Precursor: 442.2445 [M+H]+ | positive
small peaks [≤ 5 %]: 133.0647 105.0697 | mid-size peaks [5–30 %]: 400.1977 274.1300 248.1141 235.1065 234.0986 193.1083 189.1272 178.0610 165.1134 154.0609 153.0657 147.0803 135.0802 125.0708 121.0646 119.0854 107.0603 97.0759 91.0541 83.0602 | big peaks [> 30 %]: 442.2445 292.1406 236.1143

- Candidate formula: C23H31N5O4
- Which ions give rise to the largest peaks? 400.1977 C20H26N5O4+; 292.1406 C13H18N5O3+; 274.1300 C13H16N5O2+; 236.1143 C10H14N5O2+; 234.0986 C10H12N5O2+; 147.0803 C10H11O+; 135.0802 C9H11O+; 119.0854 C9H11+
- List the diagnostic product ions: 91.0541 = benzyl/tropylium
- What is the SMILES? Cc1ccc(C(C)C)c(OCC(O)Cn2c(N3CCCC3)nc3c2c(=O)[nH]c(=O)n3C)c1
- MS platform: Orbitrap ID-X, MSn scans merged into one pseudo-MS2
- Energy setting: stepped or merged NCE 20/30/40/60
